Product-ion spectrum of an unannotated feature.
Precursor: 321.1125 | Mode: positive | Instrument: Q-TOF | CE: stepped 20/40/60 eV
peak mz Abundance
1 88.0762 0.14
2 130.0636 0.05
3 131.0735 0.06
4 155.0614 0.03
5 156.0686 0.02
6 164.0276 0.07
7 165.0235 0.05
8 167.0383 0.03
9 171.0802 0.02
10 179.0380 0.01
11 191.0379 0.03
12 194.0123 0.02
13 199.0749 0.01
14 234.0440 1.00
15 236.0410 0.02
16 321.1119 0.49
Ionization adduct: [M+H]+. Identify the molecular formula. C15H17ClN4O2. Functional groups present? urea; benzene ring; morpholine; pyrazole; aryl chloride. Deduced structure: Cc1cc(NC(=O)N2CCOCC2)nn1-c1cccc(Cl)c1. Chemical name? N-[1-(3-chlorophenyl)-5-methyl-1H-pyrazol-3-yl]morpholine-4-carboxamide.
